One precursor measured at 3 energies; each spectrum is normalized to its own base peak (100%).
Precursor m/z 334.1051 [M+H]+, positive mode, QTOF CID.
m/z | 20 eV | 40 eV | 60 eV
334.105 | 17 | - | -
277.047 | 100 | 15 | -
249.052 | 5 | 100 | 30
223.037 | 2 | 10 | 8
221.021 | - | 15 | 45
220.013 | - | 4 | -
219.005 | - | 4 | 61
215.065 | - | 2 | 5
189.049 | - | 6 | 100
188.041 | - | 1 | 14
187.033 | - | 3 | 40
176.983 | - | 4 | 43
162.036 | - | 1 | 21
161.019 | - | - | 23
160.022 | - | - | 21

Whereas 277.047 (C13H13N2OS2+) is the most intense fragment under gentle conditions, 189.049 (C10H9N2S+) prevails under harsh ones.
1. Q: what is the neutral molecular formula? C16H19N3OS2
2. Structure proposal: CC(Sc1ncnc2sc3c(c12)CCCC3)C(=O)NC1CC1
3. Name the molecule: N-cyclopropyl-2-{8-thia-4,6-diazatricyclo[7.4.0.0,2,7]trideca-1(9),2,4,6-tetraen-3-ylsulfanyl}propanamide
